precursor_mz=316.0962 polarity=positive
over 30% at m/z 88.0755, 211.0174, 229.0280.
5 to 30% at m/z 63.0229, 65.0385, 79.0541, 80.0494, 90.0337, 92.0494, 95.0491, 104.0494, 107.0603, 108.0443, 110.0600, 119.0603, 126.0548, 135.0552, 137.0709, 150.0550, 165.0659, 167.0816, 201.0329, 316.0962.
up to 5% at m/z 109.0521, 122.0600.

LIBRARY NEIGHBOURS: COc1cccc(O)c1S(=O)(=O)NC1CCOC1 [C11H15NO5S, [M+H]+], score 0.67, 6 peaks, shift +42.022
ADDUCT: [M+H]+
FORMULA: C12H17N3O5S
FRAGMENTS: 229.0280 C8H9N2O4S+, 211.0174 C8H7N2O3S+, 135.0552 C7H7N2O+, 92.0494 C6H6N+, 88.0755 C4H10NO+
NEUTRAL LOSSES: C4H9NO (morpholine) to 229.0280
SMILES: O=C(O)c1cccc(CCNS(=O)(=O)N2CCOCC2)n1
INSTRUMENT: Orbitrap ID-X, MSn scans merged into one pseudo-MS2
COLLISION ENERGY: stepped or merged NCE 15/20/40/60
